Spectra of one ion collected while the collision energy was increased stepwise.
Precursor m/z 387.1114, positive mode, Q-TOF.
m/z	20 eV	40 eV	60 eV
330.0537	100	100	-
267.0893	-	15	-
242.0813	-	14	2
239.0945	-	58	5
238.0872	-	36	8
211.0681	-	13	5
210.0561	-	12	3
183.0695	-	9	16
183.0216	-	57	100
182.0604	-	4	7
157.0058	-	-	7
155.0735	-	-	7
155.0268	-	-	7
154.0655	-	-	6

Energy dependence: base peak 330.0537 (C17H13ClNO4+) at low CE -> 183.0216 (C9H8ClO2+) at high CE.
{"adduct": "[M+H]+", "fragments": "330.0537 C17H13ClNO4+, 238.0872 C15H12NO2+, 183.0216 C9H8ClO2+", "formula": "C20H19ClN2O4", "smiles": "O=C(Cc1cc(Cl)c2c(c1)OCCO2)Nc1cccc(C(=O)NC2CC2)c1"}
